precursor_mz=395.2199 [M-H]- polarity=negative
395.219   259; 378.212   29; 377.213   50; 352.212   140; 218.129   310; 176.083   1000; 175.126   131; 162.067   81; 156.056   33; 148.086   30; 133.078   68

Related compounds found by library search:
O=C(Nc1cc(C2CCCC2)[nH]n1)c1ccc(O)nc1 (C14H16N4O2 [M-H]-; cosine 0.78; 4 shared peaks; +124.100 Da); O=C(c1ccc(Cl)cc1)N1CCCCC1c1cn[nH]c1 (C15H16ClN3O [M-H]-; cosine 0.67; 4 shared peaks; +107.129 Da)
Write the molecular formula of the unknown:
C21H28N6O2
Which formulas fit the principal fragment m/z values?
176.083 C9H10N3O-; 175.126 C11H15N2-; 162.067 C8H8N3O-
How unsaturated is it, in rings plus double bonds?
11
Predicted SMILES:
CC1CCCN(c2cc(C(=O)NCC3CCn4ncc(C(N)=O)c4C3)ccn2)C1
MS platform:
Bruker timsTOF Pro 2
Which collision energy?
40 eV
Collision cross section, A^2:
199.5
